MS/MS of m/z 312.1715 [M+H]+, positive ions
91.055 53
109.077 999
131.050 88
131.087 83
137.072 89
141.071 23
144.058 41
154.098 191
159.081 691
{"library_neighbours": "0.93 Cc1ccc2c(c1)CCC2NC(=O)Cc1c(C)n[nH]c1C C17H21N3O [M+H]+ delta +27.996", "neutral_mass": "311.1634", "candidate_formulas": "C10H23ClFN7O (+1.8 ppm), C18H21N3O2 (+2.7 ppm), C12H23F2N3O4 (-4.6 ppm), C13H21F4N3O (+6.9 ppm), C15H22F5N (-9.7 ppm); 25 CHNOPSFCl formulas within 10 ppm", "formula": "C18H21N3O2", "precursor_ion": "C18H22N3O2+", "groups": "amide; benzene ring; furan; pyrazole", "smiles": "Cc1n[nH]c(C)c1CC(=O)NC(C)c1oc2ccccc2c1C", "instrument": "Bruker timsTOF Pro 2", "collision_energy": "40 eV", "ccs": "173.9"}
